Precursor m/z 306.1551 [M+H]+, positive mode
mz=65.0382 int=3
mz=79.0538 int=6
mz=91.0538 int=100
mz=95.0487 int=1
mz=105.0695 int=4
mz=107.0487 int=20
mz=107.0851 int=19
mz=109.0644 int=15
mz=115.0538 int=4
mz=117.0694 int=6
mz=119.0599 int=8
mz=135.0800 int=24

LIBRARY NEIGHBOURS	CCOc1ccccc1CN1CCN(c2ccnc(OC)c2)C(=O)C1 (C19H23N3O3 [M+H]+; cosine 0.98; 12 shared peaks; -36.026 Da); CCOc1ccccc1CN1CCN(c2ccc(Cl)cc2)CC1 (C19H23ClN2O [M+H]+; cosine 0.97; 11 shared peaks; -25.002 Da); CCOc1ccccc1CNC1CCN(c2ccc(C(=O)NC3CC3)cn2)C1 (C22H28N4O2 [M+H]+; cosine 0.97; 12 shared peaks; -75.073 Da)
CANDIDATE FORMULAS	C10H23F3N3O2P (-0.6 ppm), C9H19F4N5O2 (+1.1 ppm), C14H22ClF2N3 (+2.6 ppm), C14H19N5O3 (-3.2 ppm); 10 CHNOPSFCl formulas within 5 ppm
FORMULA	C14H19N5O3
SMILES	CCOc1ccccc1CNCCNC(=O)c1nonc1N
INSTRUMENT	Orbitrap ID-X
COLLISION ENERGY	NCE 60%
